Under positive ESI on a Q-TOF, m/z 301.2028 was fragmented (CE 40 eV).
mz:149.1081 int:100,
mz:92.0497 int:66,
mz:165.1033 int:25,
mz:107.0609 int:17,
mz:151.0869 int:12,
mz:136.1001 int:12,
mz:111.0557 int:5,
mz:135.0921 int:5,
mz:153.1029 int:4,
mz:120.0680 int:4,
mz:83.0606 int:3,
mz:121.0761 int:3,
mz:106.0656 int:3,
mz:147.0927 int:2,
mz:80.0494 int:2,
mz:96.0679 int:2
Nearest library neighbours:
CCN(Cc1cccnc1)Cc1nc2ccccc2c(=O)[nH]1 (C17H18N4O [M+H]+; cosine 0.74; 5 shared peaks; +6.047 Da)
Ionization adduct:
[M+H]+
Predicted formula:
C17H24N4O
Structure, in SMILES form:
CCN(Cc1ccncc1)CC1CCOC1c1nccn1C
